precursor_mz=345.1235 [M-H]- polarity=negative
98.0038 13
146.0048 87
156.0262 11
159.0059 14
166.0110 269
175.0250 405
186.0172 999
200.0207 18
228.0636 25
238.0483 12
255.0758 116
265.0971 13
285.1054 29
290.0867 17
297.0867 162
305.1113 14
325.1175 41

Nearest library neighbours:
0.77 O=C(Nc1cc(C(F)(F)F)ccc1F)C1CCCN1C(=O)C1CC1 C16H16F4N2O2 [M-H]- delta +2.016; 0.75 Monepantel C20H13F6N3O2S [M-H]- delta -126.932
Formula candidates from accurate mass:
C16H18F4N2O2 (+1.0 ppm), C11H27N2O6PS (-5.7 ppm), C20H23ClO3 (-8.1 ppm), C11H25ClFN4O3P (-8.4 ppm); 76 CHNOPSFCl formulas within 10 ppm
Suggest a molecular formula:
C16H18F4N2O2
Any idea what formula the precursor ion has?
C16H17F4N2O2-
How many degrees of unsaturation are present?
7
Structure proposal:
CC(C)C(=O)N1CCCC1C(=O)Nc1cc(C(F)(F)F)ccc1F
Which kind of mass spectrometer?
Bruker timsTOF Pro 2
Energy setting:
40 eV
Collision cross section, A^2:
176.8
